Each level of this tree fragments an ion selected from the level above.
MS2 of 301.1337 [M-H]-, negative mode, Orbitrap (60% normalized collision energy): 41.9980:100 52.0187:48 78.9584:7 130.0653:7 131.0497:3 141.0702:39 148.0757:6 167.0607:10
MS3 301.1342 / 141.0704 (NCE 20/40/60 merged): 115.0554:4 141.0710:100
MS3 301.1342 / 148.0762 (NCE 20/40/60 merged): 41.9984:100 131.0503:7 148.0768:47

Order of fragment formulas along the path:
C20H17N2O-, minus C11H7N gives C9H10NO-
- From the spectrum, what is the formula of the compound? C20H18N2O
- Elucidated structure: O=C(CCc1ccccc1)NN=Cc1cccc2ccccc12
